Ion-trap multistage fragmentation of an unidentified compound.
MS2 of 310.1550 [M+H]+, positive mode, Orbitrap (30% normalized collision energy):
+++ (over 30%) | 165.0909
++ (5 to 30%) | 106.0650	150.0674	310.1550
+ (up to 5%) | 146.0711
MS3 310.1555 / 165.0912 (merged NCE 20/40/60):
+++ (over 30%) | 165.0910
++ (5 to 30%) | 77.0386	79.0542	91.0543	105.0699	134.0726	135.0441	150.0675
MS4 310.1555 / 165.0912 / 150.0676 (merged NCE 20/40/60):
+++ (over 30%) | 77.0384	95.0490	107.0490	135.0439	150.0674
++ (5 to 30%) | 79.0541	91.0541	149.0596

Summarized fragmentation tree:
C18H20N3O2+, minus C8H7N3 gives C10H13O2+, minus CH3 gives C9H10O2+
formula: C18H19N3O2
smiles: COc1ccc(CCNc2cnc3ccccc3n2)cc1OC
